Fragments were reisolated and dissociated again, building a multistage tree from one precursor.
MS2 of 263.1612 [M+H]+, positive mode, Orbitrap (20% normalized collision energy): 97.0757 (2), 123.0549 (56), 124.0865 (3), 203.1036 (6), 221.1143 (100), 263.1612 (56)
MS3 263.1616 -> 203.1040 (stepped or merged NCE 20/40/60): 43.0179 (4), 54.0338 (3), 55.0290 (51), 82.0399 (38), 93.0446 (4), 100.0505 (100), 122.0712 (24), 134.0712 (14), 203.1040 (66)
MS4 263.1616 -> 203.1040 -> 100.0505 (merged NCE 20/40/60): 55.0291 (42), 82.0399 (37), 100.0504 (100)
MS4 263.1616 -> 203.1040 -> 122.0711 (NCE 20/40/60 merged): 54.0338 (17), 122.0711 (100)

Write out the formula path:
C12H19N6O+ -(C3H8O)-> C9H11N6+ -(C3H3N3)-> C6H8N3+
formula	C12H18N6O
smiles	C(=O)(NCc1nncn1C(C)C)c1cc(C)nn1C
